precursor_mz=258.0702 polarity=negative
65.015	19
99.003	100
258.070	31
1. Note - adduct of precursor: [M-H]-
2. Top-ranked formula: C13H13N3OS
3. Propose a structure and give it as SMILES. O=C(Nc1nccs1)NC1CCc2ccccc21
4. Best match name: 3-(2,3-dihydro-1H-inden-1-yl)-1-(1,3-thiazol-2-yl)urea
5. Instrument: Bruker timsTOF Pro 2
6. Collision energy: stepped 20/40/60 eV
7. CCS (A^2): 172.7
